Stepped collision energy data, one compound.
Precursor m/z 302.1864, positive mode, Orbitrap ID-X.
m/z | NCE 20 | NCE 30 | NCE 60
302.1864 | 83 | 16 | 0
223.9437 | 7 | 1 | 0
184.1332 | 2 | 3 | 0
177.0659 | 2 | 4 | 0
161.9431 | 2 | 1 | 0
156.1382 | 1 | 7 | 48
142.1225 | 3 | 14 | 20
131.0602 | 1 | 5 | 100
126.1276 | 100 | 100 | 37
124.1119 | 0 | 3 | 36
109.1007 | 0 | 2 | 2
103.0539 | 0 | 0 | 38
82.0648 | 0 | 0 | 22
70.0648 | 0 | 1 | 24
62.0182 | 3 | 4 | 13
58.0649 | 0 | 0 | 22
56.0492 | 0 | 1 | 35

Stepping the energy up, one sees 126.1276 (C8H16N+) lose its lead to 131.0602 (C8H7N2+).
Q: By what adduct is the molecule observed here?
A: [M+H]+
Q: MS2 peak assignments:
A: 156.1382 C9H18NO+; 142.1225 C8H16NO+; 131.0602 C8H7N2+; 126.1276 C8H16N+; 124.1119 C8H14N+; 82.0648 C5H8N+; 70.0648 C4H8N+; 58.0649 C3H8N+
Q: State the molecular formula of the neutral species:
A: C17H23N3O2
Q: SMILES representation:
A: CCC1(CO)CCN(C(=O)Cn2cc3ccccc3n2)CC1
